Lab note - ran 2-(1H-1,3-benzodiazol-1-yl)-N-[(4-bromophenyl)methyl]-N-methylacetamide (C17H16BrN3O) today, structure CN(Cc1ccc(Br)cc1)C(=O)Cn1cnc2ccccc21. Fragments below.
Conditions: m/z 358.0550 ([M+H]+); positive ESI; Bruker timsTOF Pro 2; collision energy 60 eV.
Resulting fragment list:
Dominant (above 30% of base peak): 168.9652 [C7H6Br+]. Intermediate (5-30%): 89.0388 [C7H5+] / 90.0465 [C7H6+] / 119.0603 [C7H7N2+] / 131.0608 [C8H7N2+]. Minor (below 5%): 104.0492 / 104.0622 [C8H8+] / 120.0568 / 154.9493 [C6H4Br+].
